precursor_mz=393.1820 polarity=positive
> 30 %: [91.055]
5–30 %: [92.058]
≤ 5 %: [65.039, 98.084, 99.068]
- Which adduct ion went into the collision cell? [M+H]+
- Neutral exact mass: 392.1736
- Molecular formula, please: C23H24N2O4
- Functional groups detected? amide; tertiary amine; benzene ring
- Elucidated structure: O=C(COc1ccc2ccc(=O)oc2c1)N1CCCN(Cc2ccccc2)CC1
- Instrument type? Bruker timsTOF Pro 2
- Which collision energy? 60 eV
- CCS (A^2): 186.7
